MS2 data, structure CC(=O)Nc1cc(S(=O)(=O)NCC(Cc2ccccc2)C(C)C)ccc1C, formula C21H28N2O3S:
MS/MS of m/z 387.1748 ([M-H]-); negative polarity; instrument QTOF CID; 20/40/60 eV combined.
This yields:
Large (> 30 %) | 387.1755 [C21H27N2O3S-]
Medium (5–30 %) | 345.1654 [C19H25N2O2S-] / 227.0502 / 212.0395 [C9H10NO3S-] / 185.0394 / 169.0204 [C7H7NO2S-] / 148.0772 [C9H10NO-] / 147.0694 [C9H9NO-] / 105.0590 [C7H7N-]
Small (≤ 5 %) | 121.0776
